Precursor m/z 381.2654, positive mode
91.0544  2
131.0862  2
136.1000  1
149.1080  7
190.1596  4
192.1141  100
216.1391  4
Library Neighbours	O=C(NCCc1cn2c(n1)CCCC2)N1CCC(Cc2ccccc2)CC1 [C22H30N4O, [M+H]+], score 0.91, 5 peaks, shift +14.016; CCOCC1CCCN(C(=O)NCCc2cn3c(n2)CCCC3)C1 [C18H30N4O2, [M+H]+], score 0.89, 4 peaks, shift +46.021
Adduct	[M+H]+
Formula	C23H32N4O
Precursor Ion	C23H33N4O+
Rdbe	10
Smiles	CCC(c1ccccc1)C1CCCN1C(=O)NCCc1cn2c(n1)CCCC2
Instrument	Bruker timsTOF Pro 2
Collision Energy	40 eV
Ccs	195.0
